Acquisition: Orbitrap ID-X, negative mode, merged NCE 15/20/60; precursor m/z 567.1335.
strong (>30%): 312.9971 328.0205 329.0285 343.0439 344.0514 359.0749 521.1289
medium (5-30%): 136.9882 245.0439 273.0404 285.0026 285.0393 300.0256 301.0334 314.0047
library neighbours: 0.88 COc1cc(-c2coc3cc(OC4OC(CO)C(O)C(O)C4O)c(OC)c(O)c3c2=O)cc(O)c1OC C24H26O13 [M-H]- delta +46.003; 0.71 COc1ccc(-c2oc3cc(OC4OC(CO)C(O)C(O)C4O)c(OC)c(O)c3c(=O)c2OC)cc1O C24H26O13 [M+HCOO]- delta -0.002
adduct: [M+HCOO]-
candidate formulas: C13H27F4N4O11P (+0.6 ppm), C14H23F4N8O7P (-2.0 ppm), C24H26O13 (-3.9 ppm); 289 CHNOPSFCl formulas within 5 ppm
formula: C24H26O13
fragments: 521.1289 C24H25O13-, 359.0749 C18H15O8-, 343.0439 C17H11O8-
class: Isoflavonoid O-glycosides
groups: phenol; alcohol; methoxy; glycoside; benzene ring
smiles: COc1cc(OC)c(-c2coc3cc(OC4OC(CO)C(O)C(O)C4O)c(OC)c(O)c3c2=O)cc1O
